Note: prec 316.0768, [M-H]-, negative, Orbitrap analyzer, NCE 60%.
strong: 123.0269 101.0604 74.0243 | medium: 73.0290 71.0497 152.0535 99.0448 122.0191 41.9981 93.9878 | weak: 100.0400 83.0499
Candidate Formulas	C20H12FNO2 (-3.6 ppm), C14H20ClNO3S (-3.7 ppm), C18H11F4N (+4.1 ppm); 30 CHNOPSFCl formulas within 5 ppm
Formula	C14H20ClNO3S
Fragments	123.0269 C7H7S-; 101.0604 C5H9O2-; 74.0243 C2H4NO2-; 73.0290 C3H5O2-; 71.0497 C4H7O-
Smiles	O=C(NCCCCc1ccc(Cl)s1)C(O)C1(O)CCC1
